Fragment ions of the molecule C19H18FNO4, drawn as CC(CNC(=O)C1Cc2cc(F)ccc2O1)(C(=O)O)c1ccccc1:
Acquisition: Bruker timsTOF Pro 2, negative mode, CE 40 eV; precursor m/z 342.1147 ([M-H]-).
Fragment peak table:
Peak m/z:
135.0251,137.0411,162.0365,180.0470
int:
3,100,19,66
Ion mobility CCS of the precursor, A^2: 181.7
